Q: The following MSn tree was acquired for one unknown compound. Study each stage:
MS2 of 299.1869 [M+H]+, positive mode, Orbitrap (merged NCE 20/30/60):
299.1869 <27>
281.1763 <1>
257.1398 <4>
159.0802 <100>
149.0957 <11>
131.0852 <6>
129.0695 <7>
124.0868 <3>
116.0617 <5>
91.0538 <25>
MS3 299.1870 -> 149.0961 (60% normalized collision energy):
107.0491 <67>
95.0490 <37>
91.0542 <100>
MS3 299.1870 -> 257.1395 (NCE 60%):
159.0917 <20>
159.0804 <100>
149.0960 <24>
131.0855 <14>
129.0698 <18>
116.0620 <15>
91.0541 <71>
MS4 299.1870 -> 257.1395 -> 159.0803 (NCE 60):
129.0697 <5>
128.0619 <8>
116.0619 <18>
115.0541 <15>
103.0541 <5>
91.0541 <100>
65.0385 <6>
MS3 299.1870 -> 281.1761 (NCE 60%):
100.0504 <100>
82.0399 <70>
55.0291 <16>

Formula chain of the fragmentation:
C17H23N4O+ -(C3H6)-> C14H17N4O+ -(C3H6N4)-> C11H11O+
C17H23N4O+ -(H2O)-> C17H21N4+
1. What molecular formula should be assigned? C17H22N4O
2. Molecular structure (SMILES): CC(C)n1cnnc1CNC(=O)c1ccc2c(c1)CCCC2
